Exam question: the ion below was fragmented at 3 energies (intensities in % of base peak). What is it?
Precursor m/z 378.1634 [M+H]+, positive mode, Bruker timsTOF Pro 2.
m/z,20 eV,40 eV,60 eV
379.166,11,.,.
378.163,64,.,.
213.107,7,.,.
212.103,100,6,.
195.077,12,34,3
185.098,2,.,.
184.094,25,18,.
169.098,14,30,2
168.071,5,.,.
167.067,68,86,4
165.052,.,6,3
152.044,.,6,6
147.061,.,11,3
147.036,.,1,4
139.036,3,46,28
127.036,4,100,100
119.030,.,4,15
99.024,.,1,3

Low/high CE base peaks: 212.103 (C9H14N3O3+) / 127.036 (C7H5F2+).
Determine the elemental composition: C19H21F2N3O3
Candidate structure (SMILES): O=C(NCC1(c2ccc(F)cc2F)CC1)Nc1cc(C2CCOCC2)on1
